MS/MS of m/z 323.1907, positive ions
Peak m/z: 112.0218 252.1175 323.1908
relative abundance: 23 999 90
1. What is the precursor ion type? [M+H]+
2. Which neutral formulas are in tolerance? C16H26N4OS (+2.1 ppm), C15H28ClFN2O2 (+3.4 ppm), C13H24F2N4O3 (+5.5 ppm), C18H27ClN2O (+6.9 ppm), C9H23FN10S (+6.9 ppm); 23 CHNOPSFCl formulas within 10 ppm
3. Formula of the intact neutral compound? C16H26N4OS
4. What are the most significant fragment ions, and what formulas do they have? 252.1175 C12H18N3OS+
5. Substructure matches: tertiary amine; urea; piperidine; thiazole
6. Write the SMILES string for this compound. C=C(C)CNC(=O)NCC1CCN(Cc2csc(C)n2)CC1
7. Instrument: Bruker timsTOF Pro 2
8. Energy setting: 20 eV
9. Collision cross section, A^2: 179.0
